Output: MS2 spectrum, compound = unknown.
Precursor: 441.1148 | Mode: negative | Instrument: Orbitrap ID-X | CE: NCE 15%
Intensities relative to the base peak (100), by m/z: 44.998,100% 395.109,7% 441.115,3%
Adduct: [M+HCOO]-
Neutral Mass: 396.1165
Precursor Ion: C19H20ClF2N4O4-
Fragments: 395.109 C18H18ClF2N4O2-
Neutral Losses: CH2O2 (formic acid from the adduct) to 395.109
Formula: C18H19ClF2N4O2
Rdbe: 10
Groups: amide; benzene ring; piperazine; pyrazole; aryl chloride
Smiles: c1cc(Cl)ccc1CC(=O)N1CCN(C(=O)c2cn(C)nc2C(F)F)CC1
